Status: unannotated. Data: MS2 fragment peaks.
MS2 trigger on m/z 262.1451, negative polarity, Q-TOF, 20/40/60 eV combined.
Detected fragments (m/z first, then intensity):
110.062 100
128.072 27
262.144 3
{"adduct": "[M-H]-", "neutral_mass": "263.1521", "precursor_ion": "C15H20NO3-", "fragments": "128.072 C6H10NO2-, 110.062 C6H8NO-", "formula": "C15H21NO3", "rdbe": "6", "groups": "amide, alcohol, benzene ring", "smiles": "CC1(O)CC(C(=O)NC(CO)Cc2ccccc2)C1"}
